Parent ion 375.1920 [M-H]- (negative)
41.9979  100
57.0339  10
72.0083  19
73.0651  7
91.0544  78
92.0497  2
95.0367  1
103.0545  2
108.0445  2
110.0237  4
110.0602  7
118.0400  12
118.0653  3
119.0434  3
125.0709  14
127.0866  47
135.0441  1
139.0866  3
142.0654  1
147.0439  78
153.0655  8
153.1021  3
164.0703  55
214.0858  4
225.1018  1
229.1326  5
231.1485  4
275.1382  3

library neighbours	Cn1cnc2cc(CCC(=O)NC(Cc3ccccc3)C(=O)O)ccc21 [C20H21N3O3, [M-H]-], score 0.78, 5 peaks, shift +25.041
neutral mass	376.1998
formula	C20H28N2O5
smiles	CC(C)(C)OC(=O)N1CCC(C(=O)NC(Cc2ccccc2)C(=O)O)CC1
name	N-((1-(tert-butoxycarbonyl)piperidin-4-yl)carbonyl)-L-phenylalanine
instrument	Orbitrap ID-X
collision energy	NCE 60%
